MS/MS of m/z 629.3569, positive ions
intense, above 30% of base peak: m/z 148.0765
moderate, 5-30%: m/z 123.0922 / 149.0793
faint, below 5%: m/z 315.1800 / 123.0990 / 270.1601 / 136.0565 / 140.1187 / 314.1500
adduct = [2M+H]+
neutral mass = 314.1743
formula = C17H22N4O2
smiles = CC(C)n1ccc(CNC(=O)C2NCCOc3ccccc32)n1
instrument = Bruker timsTOF Pro 2
collision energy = 60 eV
ccs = 246.3
